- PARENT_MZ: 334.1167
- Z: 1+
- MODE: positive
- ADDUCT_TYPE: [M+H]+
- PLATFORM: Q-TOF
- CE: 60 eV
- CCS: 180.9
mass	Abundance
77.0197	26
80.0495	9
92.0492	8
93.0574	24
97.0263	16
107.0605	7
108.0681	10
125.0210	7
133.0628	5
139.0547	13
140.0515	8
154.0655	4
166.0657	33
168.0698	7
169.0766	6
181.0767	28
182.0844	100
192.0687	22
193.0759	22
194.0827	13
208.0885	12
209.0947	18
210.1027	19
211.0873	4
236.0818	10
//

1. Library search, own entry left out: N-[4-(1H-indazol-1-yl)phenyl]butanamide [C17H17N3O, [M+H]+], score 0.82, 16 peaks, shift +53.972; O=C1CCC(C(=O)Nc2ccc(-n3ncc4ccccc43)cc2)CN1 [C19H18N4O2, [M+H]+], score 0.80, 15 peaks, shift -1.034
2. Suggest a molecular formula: C17H14F3N3O
3. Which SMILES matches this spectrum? n1cc2ccccc2n1-c1ccc(NC(=O)CCC(F)(F)F)cc1
